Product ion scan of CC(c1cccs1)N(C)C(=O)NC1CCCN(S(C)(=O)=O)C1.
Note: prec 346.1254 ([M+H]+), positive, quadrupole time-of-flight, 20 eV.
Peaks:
111.0265 100 C6H7S+
113.0224 5
162.0589 10 C6H12NO2S+
179.0853 66
181.0827 4
205.0645 12 C7H13N2O3S+
236.1067 21 C8H18N3O3S+
262.1222 54 C10H20N3O3S+
264.1192 4
346.1245 9 C14H24N3O3S2+
